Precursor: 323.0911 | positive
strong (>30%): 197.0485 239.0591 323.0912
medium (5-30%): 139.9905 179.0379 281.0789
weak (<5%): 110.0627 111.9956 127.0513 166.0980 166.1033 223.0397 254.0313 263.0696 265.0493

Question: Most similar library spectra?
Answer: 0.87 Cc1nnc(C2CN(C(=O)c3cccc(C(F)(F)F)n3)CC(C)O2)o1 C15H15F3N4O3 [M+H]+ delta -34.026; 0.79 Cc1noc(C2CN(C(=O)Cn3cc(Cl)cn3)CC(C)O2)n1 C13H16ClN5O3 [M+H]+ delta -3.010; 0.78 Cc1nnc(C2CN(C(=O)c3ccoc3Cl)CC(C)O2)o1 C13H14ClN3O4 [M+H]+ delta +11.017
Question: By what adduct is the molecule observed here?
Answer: [M+H]+
Question: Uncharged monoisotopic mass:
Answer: 322.0833
Question: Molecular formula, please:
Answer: C14H15ClN4O3
Question: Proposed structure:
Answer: Cc1nnc(C2CN(C(=O)c3ccc(Cl)cn3)CC(C)O2)o1
Question: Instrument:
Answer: Bruker timsTOF Pro 2
Question: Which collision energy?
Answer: 20 eV
Question: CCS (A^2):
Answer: 167.6
